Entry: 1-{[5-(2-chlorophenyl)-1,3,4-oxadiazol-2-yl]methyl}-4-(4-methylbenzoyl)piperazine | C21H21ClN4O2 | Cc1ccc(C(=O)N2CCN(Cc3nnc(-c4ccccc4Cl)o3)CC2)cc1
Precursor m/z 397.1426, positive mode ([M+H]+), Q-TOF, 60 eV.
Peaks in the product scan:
91.0553 / 44% (C7H7+); 119.0503 / 100% (C8H7O+)
CCS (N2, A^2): 201.1
